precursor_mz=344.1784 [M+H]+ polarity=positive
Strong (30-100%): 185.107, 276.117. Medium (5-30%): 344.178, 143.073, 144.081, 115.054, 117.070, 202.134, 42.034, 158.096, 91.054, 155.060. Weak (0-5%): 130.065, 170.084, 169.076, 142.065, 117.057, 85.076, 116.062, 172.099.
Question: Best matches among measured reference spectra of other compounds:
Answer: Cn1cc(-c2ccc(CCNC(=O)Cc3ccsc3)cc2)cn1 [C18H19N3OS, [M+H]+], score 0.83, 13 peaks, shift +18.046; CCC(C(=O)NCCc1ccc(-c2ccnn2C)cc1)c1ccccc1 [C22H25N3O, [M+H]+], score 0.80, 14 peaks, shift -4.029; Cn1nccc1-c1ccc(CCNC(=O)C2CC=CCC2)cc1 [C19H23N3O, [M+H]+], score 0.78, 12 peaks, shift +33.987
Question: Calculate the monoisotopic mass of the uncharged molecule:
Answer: 343.1718
Question: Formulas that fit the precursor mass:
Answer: C9H23F2N9OS (-0.9 ppm), C19H25N3OS (-2.1 ppm), C19H22FN3O2 (+4.4 ppm); 22 CHNOPSFCl formulas within 5 ppm
Question: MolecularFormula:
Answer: C19H25N3OS
Question: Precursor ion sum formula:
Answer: C19H26N3OS+
Question: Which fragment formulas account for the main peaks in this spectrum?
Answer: 276.117 C14H18N3OS+, 202.134 C12H16N3+, 185.107 C12H13N2+, 155.060 C10H7N2+, 144.081 C10H10N+, 143.073 C10H9N+, 91.054 C7H7+, 42.034 C2H4N+
Question: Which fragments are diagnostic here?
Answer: 91.054 = benzyl/tropylium
Question: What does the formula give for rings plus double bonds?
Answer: 9
Question: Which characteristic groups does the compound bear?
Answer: amide; thioether; benzene ring; pyrazole
Question: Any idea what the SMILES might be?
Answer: C1CCCC1SCC(=O)NCCc1ccc(-c2cnn(C)c2)cc1
Question: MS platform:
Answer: Orbitrap ID-X, MSn scans merged into one pseudo-MS2
Question: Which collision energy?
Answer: stepped or merged NCE 20/30/40/60
